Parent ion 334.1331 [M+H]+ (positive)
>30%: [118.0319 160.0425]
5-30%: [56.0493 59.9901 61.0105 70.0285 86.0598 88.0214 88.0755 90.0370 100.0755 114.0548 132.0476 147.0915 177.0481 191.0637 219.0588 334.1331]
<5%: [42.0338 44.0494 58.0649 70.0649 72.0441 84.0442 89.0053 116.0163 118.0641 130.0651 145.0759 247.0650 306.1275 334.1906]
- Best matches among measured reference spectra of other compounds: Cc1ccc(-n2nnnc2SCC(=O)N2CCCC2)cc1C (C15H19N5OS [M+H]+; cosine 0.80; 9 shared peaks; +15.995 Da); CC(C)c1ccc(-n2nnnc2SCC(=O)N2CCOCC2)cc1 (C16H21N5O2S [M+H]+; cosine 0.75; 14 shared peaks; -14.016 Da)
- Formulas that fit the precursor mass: C15H19N5O2S (-0.4 ppm), C11H22ClF2N3O4 (-2.6 ppm), C10H23NO11 (-3.9 ppm); 29 CHNOPSFCl formulas within 5 ppm
- Assigned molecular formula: C15H19N5O2S
- Annotation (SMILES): Cc1cccc(C)c1-n1nnnc1SCC(=O)N1CCOCC1
- Instrument: Orbitrap ID-X, MSn scans merged into one pseudo-MS2
- CE: stepped or merged NCE 15/20/40/60
